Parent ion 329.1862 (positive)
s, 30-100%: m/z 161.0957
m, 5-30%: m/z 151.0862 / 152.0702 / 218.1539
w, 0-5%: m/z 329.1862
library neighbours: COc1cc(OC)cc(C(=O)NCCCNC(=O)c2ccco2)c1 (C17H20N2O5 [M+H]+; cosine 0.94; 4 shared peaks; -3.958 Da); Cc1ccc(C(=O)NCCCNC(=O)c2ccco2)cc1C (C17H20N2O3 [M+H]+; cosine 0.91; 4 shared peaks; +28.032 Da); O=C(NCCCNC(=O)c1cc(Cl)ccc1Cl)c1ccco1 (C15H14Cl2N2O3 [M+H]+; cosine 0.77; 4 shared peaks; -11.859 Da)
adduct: [M+H]+
candidate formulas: C19H24N2O3 (+0.7 ppm), C13H30Cl2N4O (-2.3 ppm), C11H28N4O5S (+2.7 ppm), C17H29O4P (-4.3 ppm); 20 CHNOPSFCl formulas within 5 ppm
formula: C19H24N2O3
smiles: CC(C)(C)c1ccc(C(=O)NCCCNC(=O)c2ccco2)cc1
name: N-{3-[(4-tert-butylbenzoyl)amino]propyl}-2-furamide
instrument: Orbitrap ID-X
collision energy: 30% (normalized)
